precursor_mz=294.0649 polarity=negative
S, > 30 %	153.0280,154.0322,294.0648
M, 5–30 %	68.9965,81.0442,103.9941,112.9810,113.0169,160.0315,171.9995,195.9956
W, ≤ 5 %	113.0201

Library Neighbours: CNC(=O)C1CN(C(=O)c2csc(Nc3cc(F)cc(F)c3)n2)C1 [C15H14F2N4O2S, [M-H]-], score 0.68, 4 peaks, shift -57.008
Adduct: [M-H]-
Neutral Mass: 295.0715
Formula: C9H12F3N5OS
Fragments: 103.9941 C3F2NO-, 68.9965 CF3-
Rdbe: 5
Smiles: C=CCn1c(N)nnc1SCC(=O)NCC(F)(F)F
Instrument: Bruker timsTOF Pro 2
Collision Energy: 20/40 eV combined
Ccs: 160.8
